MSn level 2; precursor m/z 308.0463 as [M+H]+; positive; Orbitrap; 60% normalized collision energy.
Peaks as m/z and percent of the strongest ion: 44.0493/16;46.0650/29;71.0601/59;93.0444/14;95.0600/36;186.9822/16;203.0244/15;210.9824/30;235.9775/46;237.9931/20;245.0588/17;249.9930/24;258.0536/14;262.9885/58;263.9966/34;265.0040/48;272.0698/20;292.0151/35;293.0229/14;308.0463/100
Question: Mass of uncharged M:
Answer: 307.0392
Question: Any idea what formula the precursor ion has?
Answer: C13H12Cl2N5+
Question: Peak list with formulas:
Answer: 292.0151 C12H8Cl2N5+, 265.0040 C11H7Cl2N4+, 263.9966 C11H6Cl2N4+, 262.9885 C11H5Cl2N4+, 46.0650 C2H8N+
Question: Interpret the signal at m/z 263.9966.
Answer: C11H6Cl2N4+
Question: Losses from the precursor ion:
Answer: C2H7N (dimethylamine or ethylamine) to 262.9885
Question: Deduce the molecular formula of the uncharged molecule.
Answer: C13H11Cl2N5
Question: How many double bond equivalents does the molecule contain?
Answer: 10
Question: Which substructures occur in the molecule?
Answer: aniline nitrogen, benzene ring, pyrazole, pyrimidine, aryl chloride
Question: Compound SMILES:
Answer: CN(C)c1ncnc2c1cnn2-c1ccc(Cl)c(Cl)c1
